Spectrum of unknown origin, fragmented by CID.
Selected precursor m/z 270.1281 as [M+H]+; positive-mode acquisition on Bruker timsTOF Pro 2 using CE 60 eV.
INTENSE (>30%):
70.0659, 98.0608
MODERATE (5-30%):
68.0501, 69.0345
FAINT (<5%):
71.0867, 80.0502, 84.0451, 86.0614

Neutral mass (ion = [M+H]+): 270.1281 - 1.0073 = 269.1208 Da.
Accurate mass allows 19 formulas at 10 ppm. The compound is C12H19N3O2S (+3.8 ppm, 5 rings plus double bonds).
Diagnostic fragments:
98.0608 C5H8NO+, loss of C7H12N2OS
86.0614 C4H8NO+, loss of C8H12N2OS
70.0659 C4H8N+, loss of C8H12N2O2S; pyrrolinium (proline/pyrrolidine immonium)
69.0345 C4H5O+, loss of C8H15N3OS
68.0501 C4H6N+, loss of C8H14N2O2S
Best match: 1-({5-[(3-methylbutan-2-yl)sulfanyl]-1,3,4-oxadiazol-2-yl}methyl)pyrrolidin-2-one (C12H19N3O2S), SMILES CC(C)C(C)Sc1nnc(CN2CCCC2=O)o1
